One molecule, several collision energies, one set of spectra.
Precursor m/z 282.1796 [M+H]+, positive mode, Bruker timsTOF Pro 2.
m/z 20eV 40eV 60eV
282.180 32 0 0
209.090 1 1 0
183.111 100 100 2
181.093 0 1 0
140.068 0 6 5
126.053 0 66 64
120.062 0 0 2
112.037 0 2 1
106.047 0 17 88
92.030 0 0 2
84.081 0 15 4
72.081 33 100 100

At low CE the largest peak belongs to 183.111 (C7H14F3N2+); by high CE, 72.081 (C4H10N+) is largest.
Q: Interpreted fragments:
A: 183.111 C7H14F3N2+; 126.053 C4H7F3N+; 106.047 C4H6F2N+; 84.081 C5H10N+; 72.081 C4H10N+
Q: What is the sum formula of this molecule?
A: C12H22F3N3O
Q: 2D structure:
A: CC(C)C(N)C(=O)N1CCN(CC(F)(F)F)C(C)C1
